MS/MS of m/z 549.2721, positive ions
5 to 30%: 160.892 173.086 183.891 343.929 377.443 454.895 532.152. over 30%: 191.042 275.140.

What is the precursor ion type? [2M+H]+. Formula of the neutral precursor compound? C15H18N2O3. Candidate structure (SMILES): CC(C)C1(CNC(=O)c2cccc3oc(=O)[nH]c23)CC1. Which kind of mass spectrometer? Bruker timsTOF Pro 2. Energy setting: 40 eV. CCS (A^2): 244.6.
